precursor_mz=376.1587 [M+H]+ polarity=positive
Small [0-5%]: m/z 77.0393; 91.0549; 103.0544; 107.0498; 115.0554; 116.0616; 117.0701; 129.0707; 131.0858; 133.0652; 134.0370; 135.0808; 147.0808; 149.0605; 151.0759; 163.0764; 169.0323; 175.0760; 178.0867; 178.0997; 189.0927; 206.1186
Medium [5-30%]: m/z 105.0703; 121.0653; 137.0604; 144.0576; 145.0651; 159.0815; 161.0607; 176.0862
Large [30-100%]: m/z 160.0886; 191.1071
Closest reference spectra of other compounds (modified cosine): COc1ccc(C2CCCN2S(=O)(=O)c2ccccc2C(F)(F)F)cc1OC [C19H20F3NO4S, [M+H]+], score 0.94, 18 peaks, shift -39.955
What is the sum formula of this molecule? C20H25NO4S
Can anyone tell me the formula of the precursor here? C20H26NO4S+
Can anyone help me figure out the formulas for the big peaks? 191.1071 C12H15O2+; 160.0886 C11H12O+; 105.0703 C8H9+
List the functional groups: methoxy; sulfonamide; benzene ring; pyrrolidine
Can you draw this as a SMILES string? COc1ccc(C2CCCN2S(=O)(=O)c2ccc(C)cc2C)cc1OC
Instrument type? Bruker timsTOF Pro 2
Energy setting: 40 eV
CCS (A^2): 178.8
